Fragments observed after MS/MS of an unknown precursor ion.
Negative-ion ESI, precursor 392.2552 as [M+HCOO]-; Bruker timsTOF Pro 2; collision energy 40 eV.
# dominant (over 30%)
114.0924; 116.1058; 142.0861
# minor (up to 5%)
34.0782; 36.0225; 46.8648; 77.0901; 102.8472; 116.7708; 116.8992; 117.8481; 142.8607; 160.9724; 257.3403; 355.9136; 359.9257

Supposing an [M+HCOO]- ion, M works out to 392.2552 - 44.9982 = 347.2570 Da.
Candidate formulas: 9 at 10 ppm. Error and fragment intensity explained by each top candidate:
C20H33N3O2 -0.8 ppm, 88%
C15H34ClN7 +1.7 ppm, 88%
C16H29N9 +6.9 ppm, 88%
C20H33N3O2 or C16H29N9? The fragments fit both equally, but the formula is C20H33N3O2 (-0.8 ppm, RDBE 6).
Fragment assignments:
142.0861 C7H12NO2-, loss of C14H22N2O2
116.1058 C6H14NO-, loss of C15H20N2O3
114.0924 C6H12NO-, loss of C15H22N2O3
Cleavage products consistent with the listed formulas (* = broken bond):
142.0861 *C(=O)NC(C)(CO)C(C)C
116.1058 *NC(C)(CO)C(C)C
114.0924 *NC(C)(CO)C(C)C
Candidate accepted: CC(C)C(C)(CO)NC(=O)NCC1CCCN(Cc2ccccc2)C1, C20H33N3O2.
